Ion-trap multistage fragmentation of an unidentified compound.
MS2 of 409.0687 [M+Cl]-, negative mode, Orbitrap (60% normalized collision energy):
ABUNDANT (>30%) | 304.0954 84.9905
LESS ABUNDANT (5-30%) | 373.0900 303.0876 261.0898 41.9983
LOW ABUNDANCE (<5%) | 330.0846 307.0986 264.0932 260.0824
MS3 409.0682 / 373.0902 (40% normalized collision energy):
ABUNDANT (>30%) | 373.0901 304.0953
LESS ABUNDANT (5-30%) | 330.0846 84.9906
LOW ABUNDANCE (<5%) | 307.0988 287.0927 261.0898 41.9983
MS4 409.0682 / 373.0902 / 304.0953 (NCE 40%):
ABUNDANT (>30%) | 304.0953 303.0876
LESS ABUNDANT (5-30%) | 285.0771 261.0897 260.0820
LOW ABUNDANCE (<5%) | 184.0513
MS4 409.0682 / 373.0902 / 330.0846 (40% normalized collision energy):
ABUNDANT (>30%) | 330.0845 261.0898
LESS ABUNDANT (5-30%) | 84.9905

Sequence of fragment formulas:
C18H13ClF3N4O2-, minus ClH gives C18H12F3N4O2-, minus CHNO gives C17H11F3N3O-
Formula	C18H13F3N4O2
Class	Diazines / Pyrimidines and pyrimidine derivatives
Smiles	NC(=O)c1cccc(-c2cc(Nc3ccc(OC(F)(F)F)cc3)ncn2)c1
Name	GNF-2
